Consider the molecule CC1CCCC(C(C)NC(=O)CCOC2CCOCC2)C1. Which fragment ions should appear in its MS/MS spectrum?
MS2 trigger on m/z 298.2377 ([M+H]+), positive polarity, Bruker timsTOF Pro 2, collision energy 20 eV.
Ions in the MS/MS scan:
[90.0553, 8] [102.0553, 13] [196.1702, 7] [214.1806, 100] [226.1804, 77] [298.2376, 38].
CCS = 182.2
